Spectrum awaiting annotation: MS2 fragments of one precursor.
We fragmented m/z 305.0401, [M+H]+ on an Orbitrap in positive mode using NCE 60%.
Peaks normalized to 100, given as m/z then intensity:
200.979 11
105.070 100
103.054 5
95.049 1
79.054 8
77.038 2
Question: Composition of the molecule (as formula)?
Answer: C14H12N2O2S2
Question: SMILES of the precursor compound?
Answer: Cc1ccc(CSc2nc3[nH]c(O)cc(=O)c3s2)cc1
